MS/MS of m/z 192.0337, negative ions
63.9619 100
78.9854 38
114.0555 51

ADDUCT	[M-H]-
NEUTRAL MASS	193.0409
CANDIDATE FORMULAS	C6H11NO4S (+0.5 ppm), C9H8ClN3 (+1.6 ppm), C5H9FN3O2P (-3.4 ppm), C6H9ClFN3O (-4.4 ppm)
FORMULA	C6H11NO4S
FRAGMENTS	114.0555 C5H8NO2-, 78.9854 CH3O2S-, 63.9619 O2S-
SMILES	CS(=O)(=O)N1CCCC1C(=O)O
INSTRUMENT	Orbitrap ID-X
COLLISION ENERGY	NCE 60%
